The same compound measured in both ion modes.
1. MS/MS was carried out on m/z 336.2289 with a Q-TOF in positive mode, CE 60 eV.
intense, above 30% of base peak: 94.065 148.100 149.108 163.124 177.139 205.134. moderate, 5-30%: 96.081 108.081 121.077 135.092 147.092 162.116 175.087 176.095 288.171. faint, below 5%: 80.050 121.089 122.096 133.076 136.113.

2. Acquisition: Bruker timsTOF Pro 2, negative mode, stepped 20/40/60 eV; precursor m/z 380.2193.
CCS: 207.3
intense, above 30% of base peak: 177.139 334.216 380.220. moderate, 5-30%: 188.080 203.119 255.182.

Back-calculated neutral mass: 335.2216 from 336.2289 as [M+H]+, 335.2211 from 380.2193 as [M+HCOO]-.
Which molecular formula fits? C18H29N3O3
Fragmentation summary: from the [M+H]+ precursor, 205.134 C12H17N2O+, 177.139 C11H17N2+, 163.124 C10H15N2+, 149.108 C9H13N2+, 94.065 C6H8N+
SMILES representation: CCC(C)c1nc(C)c(CC(=O)N2CCC(O)(CO)CC2)c(C)n1
